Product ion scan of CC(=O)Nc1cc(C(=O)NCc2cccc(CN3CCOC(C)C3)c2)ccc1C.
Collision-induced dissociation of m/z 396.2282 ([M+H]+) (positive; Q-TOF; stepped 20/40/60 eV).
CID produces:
- Strong (above 30% of base peak): 176.0710 [C10H10NO2+] 295.1440 [C18H19N2O2+] 396.2290 [C23H30N3O3+]
- Medium (5-30%): 105.0702 [C8H9+] 106.0656 [C7H8N+] 107.0492 134.0599 [C8H8NO+] 148.0760 [C9H10NO+] 193.0994 195.1042 [C14H13N+] 210.1277 [C15H16N+] 253.1338 [C16H17N2O+]
Ion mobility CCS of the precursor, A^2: 187.5
